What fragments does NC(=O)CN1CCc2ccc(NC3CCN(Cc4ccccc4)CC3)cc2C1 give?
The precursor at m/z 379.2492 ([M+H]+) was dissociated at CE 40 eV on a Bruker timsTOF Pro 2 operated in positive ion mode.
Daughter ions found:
msms:
- [91.054, 1.00, "C7H7+"]
- [174.128, 0.87, "C12H16N+"]
- [230.165, 0.04, "C14H20N3+"]
- [244.181, 0.07, "C15H22N3+"]
- [334.226, 0.03, "C22H28N3+"]
